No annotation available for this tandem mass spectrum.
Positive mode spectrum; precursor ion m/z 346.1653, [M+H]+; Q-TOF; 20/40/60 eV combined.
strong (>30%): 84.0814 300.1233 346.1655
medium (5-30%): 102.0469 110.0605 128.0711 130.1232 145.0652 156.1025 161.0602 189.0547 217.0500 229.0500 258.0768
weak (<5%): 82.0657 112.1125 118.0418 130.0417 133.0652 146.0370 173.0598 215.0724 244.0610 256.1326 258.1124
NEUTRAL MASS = 345.1576
PRECURSOR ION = C19H24NO5+
FRAGMENTS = 300.1233 C17H18NO4+; 229.0500 C13H9O4+; 217.0500 C12H9O4+; 161.0602 C10H9O2+; 84.0814 C5H10N+
NEUTRAL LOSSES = C2H6O (ethanol) to 300.1233
DIAGNOSTIC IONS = 84.0814 = tetrahydropyridinium (piperidine type)
FORMULA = C19H23NO5
RDBE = 9
GROUPS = amide; methoxy; benzene ring; piperidine
SMILES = CCOC1CCCN(C(=O)Cc2cc(=O)oc3cc(OC)ccc23)C1
